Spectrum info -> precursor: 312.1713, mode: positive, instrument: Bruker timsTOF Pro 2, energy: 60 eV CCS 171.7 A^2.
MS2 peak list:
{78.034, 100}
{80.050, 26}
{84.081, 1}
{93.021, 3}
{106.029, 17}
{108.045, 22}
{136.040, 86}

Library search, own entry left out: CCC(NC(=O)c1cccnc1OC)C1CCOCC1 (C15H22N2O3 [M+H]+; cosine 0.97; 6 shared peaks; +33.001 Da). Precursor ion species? [M+H]+. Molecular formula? C18H21N3O2. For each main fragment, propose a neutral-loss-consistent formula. 136.040 C7H6NO2+; 108.045 C6H6NO+; 106.029 C6H4NO+; 80.050 C5H6N+; 78.034 C5H4N+. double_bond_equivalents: 10. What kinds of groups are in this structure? amide; methoxy; aniline nitrogen; benzene ring; pyridine; piperidine. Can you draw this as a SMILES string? n1cccc(C(=O)N2CCCC(Nc3ccccc3)C2)c1OC.
